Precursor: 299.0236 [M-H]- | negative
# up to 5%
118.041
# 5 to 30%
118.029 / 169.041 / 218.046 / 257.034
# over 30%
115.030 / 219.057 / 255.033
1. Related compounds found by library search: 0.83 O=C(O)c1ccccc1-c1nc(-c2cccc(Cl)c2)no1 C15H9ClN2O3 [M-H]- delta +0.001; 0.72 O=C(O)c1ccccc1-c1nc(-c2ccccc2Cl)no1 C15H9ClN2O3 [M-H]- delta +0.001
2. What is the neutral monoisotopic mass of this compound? 300.0302
3. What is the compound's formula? C15H9ClN2O3
4. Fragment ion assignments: 255.033 C14H8ClN2O-, 219.057 C14H7N2O-, 115.030 C7H3N2-
5. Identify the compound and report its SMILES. c1(-c2noc(-c3ccccc3C(=O)O)n2)ccc(Cl)cc1
6. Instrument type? Bruker timsTOF Pro 2
7. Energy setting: 40 eV
8. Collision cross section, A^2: 172.1
